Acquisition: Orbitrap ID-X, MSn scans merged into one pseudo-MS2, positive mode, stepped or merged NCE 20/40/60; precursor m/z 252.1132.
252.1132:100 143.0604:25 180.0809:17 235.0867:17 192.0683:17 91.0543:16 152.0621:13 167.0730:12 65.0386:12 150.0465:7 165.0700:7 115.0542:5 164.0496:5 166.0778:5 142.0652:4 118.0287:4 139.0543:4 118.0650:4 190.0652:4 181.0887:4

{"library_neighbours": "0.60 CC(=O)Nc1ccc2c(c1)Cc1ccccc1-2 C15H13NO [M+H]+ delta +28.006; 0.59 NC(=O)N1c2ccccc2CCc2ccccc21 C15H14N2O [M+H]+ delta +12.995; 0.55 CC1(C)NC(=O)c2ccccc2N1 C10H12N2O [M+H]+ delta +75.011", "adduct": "[M+H]+", "candidate_formulas": "C15H13N3O (+0.2 ppm), C7H14F5N3O (+0.9 ppm), C7H15ClFN7 (-0.9 ppm), C12H14FN3O2 (-4.3 ppm); 5 CHNOPSFCl formulas within 5 ppm", "formula": "C15H13N3O", "fragments": "235.0867 C15H11N2O+; 192.0683 C13H8N2+; 91.0543 C7H7+", "rdbe": "11", "name": "4-(Furan-2-yl)-6-(4-methylphenyl)pyrimidin-2-amine", "smiles": "Cc1ccc(-c2cc(-c3ccco3)nc(N)n2)cc1"}
